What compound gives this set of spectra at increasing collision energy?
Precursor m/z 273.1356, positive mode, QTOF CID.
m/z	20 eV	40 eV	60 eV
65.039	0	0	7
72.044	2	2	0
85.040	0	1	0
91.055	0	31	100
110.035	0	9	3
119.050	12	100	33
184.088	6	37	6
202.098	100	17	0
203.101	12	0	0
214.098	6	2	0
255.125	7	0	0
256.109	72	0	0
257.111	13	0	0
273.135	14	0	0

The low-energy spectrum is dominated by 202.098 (C11H12N3O+), the high-energy spectrum by 91.055 (C7H7+).
ADDUCT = [M+H]+
FRAGMENTS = 256.109 C14H14N3O2+; 202.098 C11H12N3O+; 184.088 C11H10N3+; 119.050 C8H7O+; 91.055 C7H7+
FORMULA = C14H16N4O2
SMILES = Cc1ccc(C(=O)Nc2ccn(CCC(N)=O)n2)cc1
NAME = N-[1-(2-carbamoylethyl)-1H-pyrazol-3-yl]-4-methylbenzamide
